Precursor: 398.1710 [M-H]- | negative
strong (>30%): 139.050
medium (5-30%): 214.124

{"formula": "C21H25N3O5", "fragments": "214.124 C14H16NO-; 139.050 C6H7N2O2-", "rdbe": "11", "groups": "carboxylic acid; amide; benzene ring", "smiles": "O=C(O)c1cccc(C(=O)NC2(c3noc(C4CCCO4)n3)CCCCCC2)c1", "instrument": "Bruker timsTOF Pro 2", "collision_energy": "40 eV", "ccs": "219.4"}
